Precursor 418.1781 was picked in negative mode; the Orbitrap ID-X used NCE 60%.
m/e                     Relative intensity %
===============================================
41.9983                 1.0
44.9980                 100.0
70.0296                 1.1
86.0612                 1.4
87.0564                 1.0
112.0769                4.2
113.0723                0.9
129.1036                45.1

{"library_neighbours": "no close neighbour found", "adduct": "[M+HCOO]-", "neutral_mass": "373.1802", "formula": "C20H24FN3O3", "smiles": "CCCNC(=O)C(C)NC(=O)NCc1cccc(Oc2ccccc2F)c1"}
